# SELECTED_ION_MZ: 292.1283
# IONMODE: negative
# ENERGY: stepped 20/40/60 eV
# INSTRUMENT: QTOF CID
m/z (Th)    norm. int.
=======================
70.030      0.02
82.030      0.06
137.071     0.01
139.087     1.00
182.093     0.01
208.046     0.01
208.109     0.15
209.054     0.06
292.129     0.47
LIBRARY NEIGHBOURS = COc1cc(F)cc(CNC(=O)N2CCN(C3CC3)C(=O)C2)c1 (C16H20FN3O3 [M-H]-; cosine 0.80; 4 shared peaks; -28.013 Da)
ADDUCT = [M-H]-
FORMULA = C12H18F3N3O2
PRECURSOR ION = C12H17F3N3O2-
SMILES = C1C(=O)N(C2CC2)CCN1C(=O)NC(C)CC(F)(F)F
